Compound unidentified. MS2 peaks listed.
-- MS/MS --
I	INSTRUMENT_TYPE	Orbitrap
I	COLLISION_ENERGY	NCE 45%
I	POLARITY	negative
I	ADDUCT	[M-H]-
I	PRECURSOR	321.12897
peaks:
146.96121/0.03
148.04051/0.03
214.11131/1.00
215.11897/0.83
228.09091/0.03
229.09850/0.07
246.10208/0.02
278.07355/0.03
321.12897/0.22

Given [M-H]-, one obtains M = 321.12897 + 1.0073 = 322.1362 Da.
Of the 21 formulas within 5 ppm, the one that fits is C16H22N2O3S (+3.5 ppm, RDBE 7).
Fragments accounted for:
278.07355 C13H14N2O3S-, loss of C3H7
215.11897 C13H15N2O-, loss of C3H6O2S
214.11131 C13H14N2O-, loss of C3H7O2S
Substructure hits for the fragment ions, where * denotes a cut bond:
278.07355 *S(=O)(=O)Nc1ccc2c(c1)CN(C(=O)C1CC1)CC2
215.11897 *Nc1ccc2c(c1)CN(C(=O)C1CC1)CC2
214.11131 *Nc1ccc2c(c1)CN(C(=O)C1CC1)CC2
Hence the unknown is CC(C)S(=O)(=O)Nc1ccc2c(c1)CN(C(=O)C1CC1)CC2, corresponding to C16H22N2O3S.
